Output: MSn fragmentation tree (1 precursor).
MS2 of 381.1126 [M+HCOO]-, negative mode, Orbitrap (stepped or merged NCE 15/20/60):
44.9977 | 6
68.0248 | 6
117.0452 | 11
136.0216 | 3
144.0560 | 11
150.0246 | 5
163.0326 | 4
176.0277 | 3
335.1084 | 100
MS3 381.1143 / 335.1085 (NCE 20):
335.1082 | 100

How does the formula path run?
C18H17N6O2S-, minus CH2O2 gives C17H15N6S-
Question: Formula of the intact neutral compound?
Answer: C17H16N6S
Question: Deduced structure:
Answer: CCc1cc2c(NCc3ccc(-n4cncn4)cc3)ncnc2s1
